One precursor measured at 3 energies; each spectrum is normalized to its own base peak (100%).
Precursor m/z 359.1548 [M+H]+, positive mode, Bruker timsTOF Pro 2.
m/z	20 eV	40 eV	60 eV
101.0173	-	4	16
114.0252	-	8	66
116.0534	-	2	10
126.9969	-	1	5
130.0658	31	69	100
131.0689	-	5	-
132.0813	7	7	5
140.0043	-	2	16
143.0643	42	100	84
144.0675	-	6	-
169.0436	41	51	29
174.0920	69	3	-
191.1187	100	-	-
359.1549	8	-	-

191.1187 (C11H15N2O+) dominates at low energy and 130.0658 (C9H8N+) at high energy.
Question: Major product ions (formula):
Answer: 191.1187 C11H15N2O+, 174.0920 C11H12NO+, 169.0436 C7H9N2OS+, 143.0643 C6H11N2S+, 140.0043 C5H4N2OS+, 130.0658 C9H8N+, 114.0252 C4H6N2S+, 101.0173 C3H5N2S+
Question: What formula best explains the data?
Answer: C18H22N4O2S
Question: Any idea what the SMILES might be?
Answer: CCCc1cnc(NC(=O)NC(CO)Cc2c[nH]c3ccccc23)s1
Question: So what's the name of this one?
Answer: 1-[1-hydroxy-3-(1H-indol-3-yl)propan-2-yl]-3-(5-propyl-1,3-thiazol-2-yl)urea
